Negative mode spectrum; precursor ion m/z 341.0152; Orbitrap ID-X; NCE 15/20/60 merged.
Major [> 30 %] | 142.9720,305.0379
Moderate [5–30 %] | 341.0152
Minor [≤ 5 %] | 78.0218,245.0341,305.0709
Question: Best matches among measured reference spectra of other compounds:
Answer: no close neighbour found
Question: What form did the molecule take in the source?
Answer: [M+Cl]-
Question: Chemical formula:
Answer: C12H11ClN6S
Question: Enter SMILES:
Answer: Clc1ccc(SCCNc2ccc3nnnn3n2)cc1
